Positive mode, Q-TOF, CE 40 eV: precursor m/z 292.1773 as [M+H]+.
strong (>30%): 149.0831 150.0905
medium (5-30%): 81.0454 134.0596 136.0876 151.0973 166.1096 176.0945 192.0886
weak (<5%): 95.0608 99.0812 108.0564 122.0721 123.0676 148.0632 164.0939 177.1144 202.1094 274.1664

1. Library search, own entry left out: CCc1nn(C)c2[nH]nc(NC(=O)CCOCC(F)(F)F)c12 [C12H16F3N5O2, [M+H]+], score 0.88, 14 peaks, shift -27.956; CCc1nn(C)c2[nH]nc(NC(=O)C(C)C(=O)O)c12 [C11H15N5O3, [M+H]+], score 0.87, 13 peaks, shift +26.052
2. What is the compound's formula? C14H21N5O2
3. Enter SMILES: CCc1nn(C)c2[nH]nc(NC(=O)C3CCCOC3C)c12
